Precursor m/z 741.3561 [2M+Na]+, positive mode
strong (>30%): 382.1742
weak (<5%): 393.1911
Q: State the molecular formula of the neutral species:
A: C19H25N3O4
Q: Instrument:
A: Bruker timsTOF Pro 2
Q: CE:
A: 40 eV
Q: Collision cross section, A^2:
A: 268.6
